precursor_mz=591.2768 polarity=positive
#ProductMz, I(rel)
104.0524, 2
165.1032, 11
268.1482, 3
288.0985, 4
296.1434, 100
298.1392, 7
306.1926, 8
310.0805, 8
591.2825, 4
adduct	[2M+H]+
formula	C14H21N3O2S
rdbe	6
name	3-[(2R)-2-amino-4-(methylsulfanyl)butanamido]-N,4-dimethylbenzamide
smiles	CNC(=O)c1ccc(C)c(NC(=O)C(N)CCSC)c1
instrument	Bruker timsTOF Pro 2
collision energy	20 eV
ccs	235.6
